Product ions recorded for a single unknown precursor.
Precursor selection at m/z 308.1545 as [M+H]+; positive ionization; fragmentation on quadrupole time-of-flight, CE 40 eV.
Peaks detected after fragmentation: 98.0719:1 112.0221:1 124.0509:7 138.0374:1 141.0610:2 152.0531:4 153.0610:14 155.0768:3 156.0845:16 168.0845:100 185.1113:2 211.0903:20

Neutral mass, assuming [M+H]+: 308.1545 - 1.0073 = 307.1472 Da.
10 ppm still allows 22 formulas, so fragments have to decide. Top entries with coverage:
C14H21N5OS +1.8 ppm, 99%
C11H22FN5O2S -2.0 ppm, 99%
C12H26N3O2PS -3.6 ppm, 99%
Rather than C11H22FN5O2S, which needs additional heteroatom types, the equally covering C14H21N5OS is selected (+1.8 ppm, RDBE 7).
Here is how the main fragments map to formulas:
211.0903 C10H15N2OS+, loss of C4H7N3
168.0845 C9H14NS+, loss of C5H8N4O
156.0845 C8H14NS+, loss of C6H8N4O
153.0610 C8H11NS+, loss of C6H11N4O
124.0509 C5H6N3O+, loss of C9H16N2S
Q: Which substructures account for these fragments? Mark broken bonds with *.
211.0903 *C(=O)NCCc1nc(C(C)(C)C)cs1
168.0845 *CCc1nc(C(C)(C)C)cs1
156.0845 *Cc1nc(C(C)(C)C)cs1
153.0610 *Cc1nc(C(C)(C)C)cs1
These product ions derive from Cn1cc(NC(=O)NCCc2nc(C(C)(C)C)cs2)cn1, molecular formula C14H21N5OS.
